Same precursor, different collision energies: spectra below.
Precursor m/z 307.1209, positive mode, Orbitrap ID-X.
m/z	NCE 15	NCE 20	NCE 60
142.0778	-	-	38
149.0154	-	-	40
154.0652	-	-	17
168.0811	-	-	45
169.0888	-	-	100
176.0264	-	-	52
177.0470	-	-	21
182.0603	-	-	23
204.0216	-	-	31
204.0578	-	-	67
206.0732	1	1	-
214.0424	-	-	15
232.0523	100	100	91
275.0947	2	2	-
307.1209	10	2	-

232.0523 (C13H11ClNO+) rules the low-energy spectrum, and 169.0888 (C12H11N+) rules the high-energy one.
Determine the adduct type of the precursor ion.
[M+H]+
Annotate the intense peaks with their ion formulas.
232.0523 C13H11ClNO+; 214.0424 C13H9ClN+; 204.0578 C12H11ClN+; 204.0216 C11H7ClNO+; 182.0603 C12H8NO+; 176.0264 C10H7ClN+; 169.0888 C12H11N+; 168.0811 C12H10N+
Composition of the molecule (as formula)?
C16H19ClN2O2
Any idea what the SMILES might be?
CCn1cc(-c2ccc(Cl)cc2)cc1C(=O)NCCOC
